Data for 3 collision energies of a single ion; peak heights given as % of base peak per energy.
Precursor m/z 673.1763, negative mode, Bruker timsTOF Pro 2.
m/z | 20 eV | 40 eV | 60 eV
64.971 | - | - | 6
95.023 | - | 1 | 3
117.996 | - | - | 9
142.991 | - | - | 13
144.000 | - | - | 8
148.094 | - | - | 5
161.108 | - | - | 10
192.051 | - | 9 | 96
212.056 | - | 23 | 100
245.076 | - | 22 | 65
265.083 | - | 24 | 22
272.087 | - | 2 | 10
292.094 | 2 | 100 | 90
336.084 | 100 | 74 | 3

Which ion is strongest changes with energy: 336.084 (C12H16F2N3O4S-) at the low end, 212.056 (C7H12F2NO2S-) at the high end.
- Name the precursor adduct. [2M-H]-
- Major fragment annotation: 336.084 C12H16F2N3O4S-, 245.076 C10H14FN2O2S-, 212.056 C7H12F2NO2S-
- Neutral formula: C12H17F2N3O4S
- Resolved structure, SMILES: CC1CN(S(=O)(=O)c2cnn(CC(=O)O)c2)CC(C)C1(F)F
